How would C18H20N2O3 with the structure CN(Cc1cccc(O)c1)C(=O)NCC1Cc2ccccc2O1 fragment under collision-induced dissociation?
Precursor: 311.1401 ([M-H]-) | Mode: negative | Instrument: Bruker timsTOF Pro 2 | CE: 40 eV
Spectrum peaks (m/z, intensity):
93.035 74
106.043 510
119.050 31
121.052 21
134.061 26
136.077 999
179.083 59
205.097 22
